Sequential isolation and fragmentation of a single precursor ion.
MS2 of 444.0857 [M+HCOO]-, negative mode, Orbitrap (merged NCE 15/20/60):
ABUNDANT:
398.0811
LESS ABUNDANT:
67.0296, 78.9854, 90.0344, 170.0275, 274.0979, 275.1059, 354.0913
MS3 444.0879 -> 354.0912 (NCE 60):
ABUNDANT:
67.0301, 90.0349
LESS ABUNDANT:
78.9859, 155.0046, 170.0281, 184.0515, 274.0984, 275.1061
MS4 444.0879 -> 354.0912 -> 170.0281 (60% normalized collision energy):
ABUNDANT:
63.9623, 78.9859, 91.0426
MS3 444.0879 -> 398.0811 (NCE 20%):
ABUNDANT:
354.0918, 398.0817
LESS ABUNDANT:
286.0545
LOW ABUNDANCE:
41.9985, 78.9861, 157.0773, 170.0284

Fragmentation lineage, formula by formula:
C20H18N3O7S- -(C2H2O4)-> C18H16N3O3S- -(C11H8N2O)-> C7H8NO2S-
C20H18N3O7S- -(CH2O2)-> C19H16N3O5S-
Formula	C19H17N3O5S
Smiles	CS(=O)(=O)c1cc(NC(=O)c2ccc(Cn3cccn3)cc2)cc(C(=O)O)c1
